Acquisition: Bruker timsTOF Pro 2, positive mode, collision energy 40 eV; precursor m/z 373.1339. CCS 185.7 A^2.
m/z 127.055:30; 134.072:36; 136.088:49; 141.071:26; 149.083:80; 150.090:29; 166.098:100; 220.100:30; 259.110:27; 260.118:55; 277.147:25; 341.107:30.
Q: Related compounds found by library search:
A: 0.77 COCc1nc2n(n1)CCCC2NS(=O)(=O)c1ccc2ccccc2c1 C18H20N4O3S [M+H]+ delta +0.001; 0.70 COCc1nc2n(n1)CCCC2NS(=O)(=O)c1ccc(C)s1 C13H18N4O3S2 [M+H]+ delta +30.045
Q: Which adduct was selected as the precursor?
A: [M+H]+
Q: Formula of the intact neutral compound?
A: C18H20N4O3S
Q: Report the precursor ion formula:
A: C18H21N4O3S+
Q: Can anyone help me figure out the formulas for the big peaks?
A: 341.107 C17H17N4O2S+; 166.098 C8H12N3O+; 149.083 C7H9N4+; 136.088 C7H10N3+; 134.072 C7H8N3+; 127.055 C10H7+
Q: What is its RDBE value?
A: 11
Q: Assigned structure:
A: COCc1nc2n(n1)CCCC2NS(=O)(=O)c1cccc2ccccc12
